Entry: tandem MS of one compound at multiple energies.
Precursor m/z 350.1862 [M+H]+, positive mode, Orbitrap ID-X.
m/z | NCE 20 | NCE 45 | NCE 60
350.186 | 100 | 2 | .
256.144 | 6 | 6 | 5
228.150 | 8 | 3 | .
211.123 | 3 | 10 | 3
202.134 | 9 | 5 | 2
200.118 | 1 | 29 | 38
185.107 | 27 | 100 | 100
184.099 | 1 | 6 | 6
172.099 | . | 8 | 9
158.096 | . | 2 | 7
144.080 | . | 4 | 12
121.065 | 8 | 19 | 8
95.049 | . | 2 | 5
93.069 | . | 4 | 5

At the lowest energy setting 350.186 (C21H24N3O2+) is the base peak; at the highest, 185.107 (C12H13N2+) is.
{"fragments": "200.118 C12H14N3+, 185.107 C12H13N2+, 144.080 C10H10N+, 121.065 C8H9O+", "formula": "C21H23N3O2", "smiles": "CC(Oc1ccccc1)C(=O)NCCc1ccc(-c2cnn(C)c2)cc1"}
